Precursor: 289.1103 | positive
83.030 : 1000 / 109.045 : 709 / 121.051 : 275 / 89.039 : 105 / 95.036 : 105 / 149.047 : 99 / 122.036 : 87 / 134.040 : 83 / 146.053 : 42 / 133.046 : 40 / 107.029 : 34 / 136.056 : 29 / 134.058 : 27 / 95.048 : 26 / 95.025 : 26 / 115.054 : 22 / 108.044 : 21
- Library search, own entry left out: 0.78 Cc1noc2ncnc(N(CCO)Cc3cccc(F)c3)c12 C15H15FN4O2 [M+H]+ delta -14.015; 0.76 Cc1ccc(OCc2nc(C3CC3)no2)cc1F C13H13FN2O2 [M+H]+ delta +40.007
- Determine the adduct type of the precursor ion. [M+H]+
- Anyone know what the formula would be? C14H13FN4O2
- Molecular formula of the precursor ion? C14H14FN4O2+
- Annotate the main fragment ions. 121.051 C5H5N4+; 109.045 C7H6F+; 107.029 C7H4F+; 89.039 C7H5+; 83.030 C5H4F+
- Which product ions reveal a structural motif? 109.045 = fluorobenzyl
- Proposed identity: 7-(5-fluoro-2-methylphenoxy)-5-(methoxymethyl)-[1,2,4]triazolo[1,5-a]pyrimidine
- Connectivity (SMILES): COCc1cc(Oc2cc(F)ccc2C)n2ncnc2n1
- Instrument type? Bruker timsTOF Pro 2
- Which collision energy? 60 eV
- Collision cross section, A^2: 163.6
